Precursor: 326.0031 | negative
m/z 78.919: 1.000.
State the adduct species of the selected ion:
[M-H]-
Composition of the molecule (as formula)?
C13H14BrNO4
Note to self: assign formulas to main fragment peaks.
78.919 Br-
Number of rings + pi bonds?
7
Proper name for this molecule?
1-(4-bromo-2-methoxybenzoyl)pyrrolidine-3-carboxylic acid
Give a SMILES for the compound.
COc1cc(Br)ccc1C(=O)N1CCC(C(=O)O)C1
MS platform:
Bruker timsTOF Pro 2
Collision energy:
60 eV
CCS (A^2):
178.4
